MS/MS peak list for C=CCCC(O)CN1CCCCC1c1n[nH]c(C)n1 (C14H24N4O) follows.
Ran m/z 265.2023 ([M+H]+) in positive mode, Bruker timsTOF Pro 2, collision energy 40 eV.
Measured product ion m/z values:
182.1545  999 [C11H20NO+]
84.0808  402 [C5H10N+]
122.0968  101 [C8H12N+]
164.1438  61 [C11H18N+]
84.0556  60 [C3H6N3+]
150.1032  60 [C8H12N3+]
98.0969  38 [C6H12N+]
82.0651  33 [C5H8N+]
81.0700  29 [C6H9+]
96.0814  20 [C6H10N+]
122.0714  20 [C6H8N3+]
